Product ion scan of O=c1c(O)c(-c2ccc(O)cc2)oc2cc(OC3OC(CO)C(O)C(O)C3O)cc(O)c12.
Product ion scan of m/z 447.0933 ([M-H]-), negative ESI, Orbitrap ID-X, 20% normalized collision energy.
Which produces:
DOMINANT (>30%): 285.039 [C15H9O6-] / 447.091 [C21H19O11-] | INTERMEDIATE (5-30%): 284.031 [C15H8O6-] | MINOR (<5%): 327.049 [C17H11O7-]
